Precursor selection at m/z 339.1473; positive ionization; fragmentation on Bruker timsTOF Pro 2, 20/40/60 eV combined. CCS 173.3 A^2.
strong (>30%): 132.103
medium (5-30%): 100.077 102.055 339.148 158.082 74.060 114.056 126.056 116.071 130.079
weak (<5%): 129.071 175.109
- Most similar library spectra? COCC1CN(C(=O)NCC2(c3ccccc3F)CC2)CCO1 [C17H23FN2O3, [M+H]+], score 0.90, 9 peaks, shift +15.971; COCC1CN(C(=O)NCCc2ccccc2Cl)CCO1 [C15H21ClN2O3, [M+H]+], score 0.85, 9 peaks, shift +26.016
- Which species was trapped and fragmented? [M+H]+
- Monoisotopic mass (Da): 338.1397
- Determine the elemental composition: C17H23ClN2O3
- Which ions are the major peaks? 132.103 C6H14NO2+; 102.055 C4H8NO2+; 100.077 C5H10NO+
- What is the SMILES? C(OC)C1CN(C(=O)NCC2(c3ccc(Cl)cc3)CC2)CCO1
- Library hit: N-{[1-(4-chlorophenyl)cyclopropyl]methyl}-2-(methoxymethyl)morpholine-4-carboxamide
